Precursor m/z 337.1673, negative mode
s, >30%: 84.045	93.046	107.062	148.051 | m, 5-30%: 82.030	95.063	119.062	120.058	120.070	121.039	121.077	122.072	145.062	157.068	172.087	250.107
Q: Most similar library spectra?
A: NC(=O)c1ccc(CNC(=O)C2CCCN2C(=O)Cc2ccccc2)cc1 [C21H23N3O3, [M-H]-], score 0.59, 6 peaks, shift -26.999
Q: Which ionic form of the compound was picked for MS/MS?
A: [M-H]-
Q: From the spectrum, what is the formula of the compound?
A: C19H22N4O2
Q: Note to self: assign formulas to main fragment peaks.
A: 148.051 C7H6N3O-, 122.072 C6H8N3-, 107.062 C6H7N2-, 93.046 C5H5N2-, 84.045 C4H6NO-
Q: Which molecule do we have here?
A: 1-methyl-N-[(2-methylpyrimidin-4-yl)methyl]-6-oxo-2-phenylpiperidine-3-carboxamide
Q: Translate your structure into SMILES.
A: Cc1nccc(CNC(=O)C2CCC(=O)N(C)C2c2ccccc2)n1
Q: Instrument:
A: Bruker timsTOF Pro 2
Q: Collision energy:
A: 60 eV
Q: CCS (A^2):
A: 187.2
